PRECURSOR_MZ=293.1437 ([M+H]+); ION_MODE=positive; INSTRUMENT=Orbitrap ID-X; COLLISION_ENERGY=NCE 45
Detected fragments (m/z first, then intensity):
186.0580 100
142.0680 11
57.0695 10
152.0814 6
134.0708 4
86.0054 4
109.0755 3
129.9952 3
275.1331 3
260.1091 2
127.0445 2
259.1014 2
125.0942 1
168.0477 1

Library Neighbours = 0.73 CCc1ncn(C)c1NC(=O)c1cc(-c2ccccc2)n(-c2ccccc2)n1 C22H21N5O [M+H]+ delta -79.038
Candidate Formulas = C14H20N4OS (+2.2 ppm), C13H22ClFN2O2 (+3.6 ppm), C13H25ClN2OS (-4.1 ppm); 12 CHNOPSFCl formulas within 5 ppm
Formula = C14H20N4OS
Name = 2-tert-butyl-N-(3-ethyl-1-methyl-1H-pyrazol-4-yl)-1,3-thiazole-4-carboxamide
Smiles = CCc1nn(C)cc1NC(=O)c1csc(C(C)(C)C)n1
